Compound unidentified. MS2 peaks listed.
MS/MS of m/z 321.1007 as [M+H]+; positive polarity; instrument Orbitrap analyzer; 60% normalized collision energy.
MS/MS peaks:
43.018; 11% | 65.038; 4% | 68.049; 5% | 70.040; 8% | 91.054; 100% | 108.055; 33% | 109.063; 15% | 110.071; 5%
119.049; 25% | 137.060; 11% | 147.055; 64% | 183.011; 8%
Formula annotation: C14H16N4O3S. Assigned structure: CC(=O)c1ccc(S(=O)(=O)N2CC(Cn3cncn3)C2)cc1.
